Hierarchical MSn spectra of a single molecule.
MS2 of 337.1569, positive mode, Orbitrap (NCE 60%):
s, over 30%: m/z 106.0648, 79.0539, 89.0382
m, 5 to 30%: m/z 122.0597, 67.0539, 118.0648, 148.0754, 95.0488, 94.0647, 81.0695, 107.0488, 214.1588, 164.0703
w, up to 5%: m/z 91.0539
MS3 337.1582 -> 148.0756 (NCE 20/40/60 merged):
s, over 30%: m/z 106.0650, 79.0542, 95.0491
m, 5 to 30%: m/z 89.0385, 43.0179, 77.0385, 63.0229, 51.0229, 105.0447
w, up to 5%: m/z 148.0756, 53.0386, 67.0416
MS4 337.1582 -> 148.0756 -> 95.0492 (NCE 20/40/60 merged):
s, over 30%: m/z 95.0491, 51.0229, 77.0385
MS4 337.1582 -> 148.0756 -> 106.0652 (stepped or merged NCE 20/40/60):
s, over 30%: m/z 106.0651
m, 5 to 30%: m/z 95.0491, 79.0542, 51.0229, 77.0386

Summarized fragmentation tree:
C17H25N2O3S+ -(C8H15NO2S)-> C9H10NO+ -(C3H3N)-> C6H7O+
C17H25N2O3S+ -(C8H15NO2S)-> C9H10NO+ -(C2H2O)-> C7H8N+
Question: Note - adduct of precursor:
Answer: [M+H]+
Question: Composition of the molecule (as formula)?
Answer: C17H24N2O3S
Question: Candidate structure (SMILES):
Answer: N(Cc1ccc(S(=O)(=O)N2CC3(CCCCC3)C2)cc1)C(C)=O
Question: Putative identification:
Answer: N-[(4-{2-azaspiro[3.5]nonane-2-sulfonyl}phenyl)methyl]acetamide
